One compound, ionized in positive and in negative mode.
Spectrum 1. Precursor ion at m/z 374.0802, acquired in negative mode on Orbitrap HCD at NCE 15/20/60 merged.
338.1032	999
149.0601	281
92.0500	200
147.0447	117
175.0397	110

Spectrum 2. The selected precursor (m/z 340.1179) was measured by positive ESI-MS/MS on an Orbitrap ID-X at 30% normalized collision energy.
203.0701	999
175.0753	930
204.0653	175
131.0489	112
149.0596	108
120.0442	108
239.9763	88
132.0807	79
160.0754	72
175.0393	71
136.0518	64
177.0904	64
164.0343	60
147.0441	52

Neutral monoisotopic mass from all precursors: 339.1108 from 374.0802 as [M+Cl]-, 339.1106 from 340.1179 as [M+H]+.
{"formula": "C19H17NO5", "fragments": "from the [M+Cl]- precursor, 338.1032 C19H16NO5-, 175.0397 C10H7O3-, 149.0601 C9H9O2-, 147.0447 C9H7O2-, 92.0500 C6H6N-", "smiles": "c1cc(C(=O)O)ccc1NC(=O)C1CC1c1ccc2c(c1)OCCO2"}
